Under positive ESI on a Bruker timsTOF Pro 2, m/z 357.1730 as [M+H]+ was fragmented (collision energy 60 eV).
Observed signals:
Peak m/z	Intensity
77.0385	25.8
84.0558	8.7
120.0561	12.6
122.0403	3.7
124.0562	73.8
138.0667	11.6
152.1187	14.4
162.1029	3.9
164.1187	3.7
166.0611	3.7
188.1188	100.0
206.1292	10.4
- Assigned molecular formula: C19H21FN4O2
- Which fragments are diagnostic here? 77.0385 = phenyl
- Ring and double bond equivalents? 11
- Chemical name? N-(5-cyclopentyl-1H-pyrazol-3-yl)-1-(2-fluorophenyl)-5-oxopyrrolidine-3-carboxamide
- Structure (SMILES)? O=C(Nc1cc(C2CCCC2)[nH]n1)C1CC(=O)N(c2ccccc2F)C1
